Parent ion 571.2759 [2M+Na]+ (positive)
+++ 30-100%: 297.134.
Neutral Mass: 274.1430
Formula: C14H18N4O2
Instrument: Bruker timsTOF Pro 2
Collision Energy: 60 eV
Ccs: 234.3
